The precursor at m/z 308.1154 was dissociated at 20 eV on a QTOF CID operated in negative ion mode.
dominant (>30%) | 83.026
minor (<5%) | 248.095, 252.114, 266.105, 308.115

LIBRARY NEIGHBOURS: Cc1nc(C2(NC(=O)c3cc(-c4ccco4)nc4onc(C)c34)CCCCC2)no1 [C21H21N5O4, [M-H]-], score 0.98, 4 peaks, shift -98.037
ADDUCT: [M-H]-
CANDIDATE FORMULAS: C16H15N5O2 (+0.3 ppm), C8H17ClFN9O (-0.6 ppm), C12H21ClFN3O3 (-9.3 ppm); 30 CHNOPSFCl formulas within 10 ppm
FORMULA: C16H15N5O2
FRAGMENTS: 83.026 C3H3N2O-
RDBE: 12
SMILES: c1cncc2c(C(=O)NC3(c4noc(C)n4)CCC3)ccnc12
